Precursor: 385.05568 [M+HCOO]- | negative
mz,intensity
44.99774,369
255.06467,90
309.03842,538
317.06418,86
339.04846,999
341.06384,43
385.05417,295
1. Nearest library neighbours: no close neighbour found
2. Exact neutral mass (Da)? 340.0583
3. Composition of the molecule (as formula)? C18H12O7
4. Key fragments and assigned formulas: 341.06384 C18H13O7-, 339.04846 C18H11O7-, 317.06418 C16H13O7-, 309.03842 C17H9O6-, 255.06467 C15H11O4-, 44.99774 CHO2-
5. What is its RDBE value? 13
6. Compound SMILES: COc1c2c(cc3oc4cccc(O)c4c(=O)c13)OC1OC=CC21O
7. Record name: Austocystin I
8. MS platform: Orbitrap ID-X
9. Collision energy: NCE 20
